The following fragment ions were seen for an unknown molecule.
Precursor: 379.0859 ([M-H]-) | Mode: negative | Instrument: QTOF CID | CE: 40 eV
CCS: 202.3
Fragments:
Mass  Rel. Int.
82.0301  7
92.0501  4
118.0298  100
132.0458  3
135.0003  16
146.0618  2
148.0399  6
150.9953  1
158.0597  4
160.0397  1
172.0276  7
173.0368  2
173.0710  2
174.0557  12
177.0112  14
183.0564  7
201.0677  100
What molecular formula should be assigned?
C21H17ClN2O3
Which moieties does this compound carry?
amide, benzene ring, furan, aryl chloride
Structure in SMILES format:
O=C(NC1CC1)c1cccc(NC(=O)c2ccc(-c3ccccc3Cl)o2)c1
